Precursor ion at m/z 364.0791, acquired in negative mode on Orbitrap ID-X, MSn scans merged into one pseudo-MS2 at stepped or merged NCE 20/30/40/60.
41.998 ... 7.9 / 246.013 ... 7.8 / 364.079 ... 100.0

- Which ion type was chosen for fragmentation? [M-H]-
- neutral_monoisotopic_mass: 365.0868
- Possible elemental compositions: C16H19N3O3S2 (-1.1 ppm), C9H21Cl2N5O6 (-1.4 ppm), C10H16ClN7O6 (+3.6 ppm), C16H17ClFN5S (-3.7 ppm); 60 CHNOPSFCl formulas within 5 ppm
- Elemental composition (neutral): C16H19N3O3S2
- Substructure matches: amide, aniline nitrogen, sulfonamide, benzene ring, thiazole
- Top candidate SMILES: CCCc1nc(C)c(C(=O)NS(=O)(=O)N2CCc3ccccc32)s1
